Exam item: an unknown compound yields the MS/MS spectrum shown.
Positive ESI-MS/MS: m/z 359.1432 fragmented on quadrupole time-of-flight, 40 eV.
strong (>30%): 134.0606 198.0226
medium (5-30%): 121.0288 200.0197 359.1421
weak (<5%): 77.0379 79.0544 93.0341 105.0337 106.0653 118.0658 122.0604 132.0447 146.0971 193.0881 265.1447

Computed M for [M+H]+: 359.1432 - 1.0073 = 358.1359
90 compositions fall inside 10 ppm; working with C19H22N2O3S (+2.3 ppm; RDBE 10).
Reading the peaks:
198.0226 C8H8NO3S+, loss of C11H15N
134.0606 C8H8NO+, loss of C11H15NO2S
106.0653 C7H8N+, loss of C12H15NO3S
Likely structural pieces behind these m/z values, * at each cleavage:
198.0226 *C(=O)c1ccc(S(=O)(=O)NC)cc1
Final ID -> CNS(=O)(=O)c1ccc(C(=O)N2CC(C(C)C)c3ccccc32)cc1 | C19H22N2O3S
The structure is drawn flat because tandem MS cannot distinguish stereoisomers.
